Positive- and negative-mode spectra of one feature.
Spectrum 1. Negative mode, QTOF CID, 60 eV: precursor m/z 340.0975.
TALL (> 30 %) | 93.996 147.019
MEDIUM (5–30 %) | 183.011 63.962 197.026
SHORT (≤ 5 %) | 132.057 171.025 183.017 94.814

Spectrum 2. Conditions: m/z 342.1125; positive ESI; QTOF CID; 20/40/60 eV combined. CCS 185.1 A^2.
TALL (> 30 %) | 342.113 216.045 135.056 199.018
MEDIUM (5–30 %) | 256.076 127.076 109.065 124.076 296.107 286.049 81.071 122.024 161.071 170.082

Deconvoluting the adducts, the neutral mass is 341.1048 from 340.0975 as [M-H]-, 341.1052 from 342.1125 as [M+H]+.
Which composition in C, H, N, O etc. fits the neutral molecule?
C14H19N3O5S
Key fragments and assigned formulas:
from the [M-H]- precursor, 93.996 CH4NO2S-, 63.962 O2S-
Proposed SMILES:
CNS(=O)(=O)c1ccc(C(=O)NC2(C)CC(C)(C)OC2=O)cn1
